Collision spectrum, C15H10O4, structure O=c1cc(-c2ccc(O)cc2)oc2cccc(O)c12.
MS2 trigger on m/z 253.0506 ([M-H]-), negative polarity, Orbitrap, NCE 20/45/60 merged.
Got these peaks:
M/Z:
41.003; 91.019; 117.034; 133.029; 135.008; 209.060; 253.050
intensity:
0.03; 0.13; 0.55; 0.10; 0.16; 0.02; 1.00
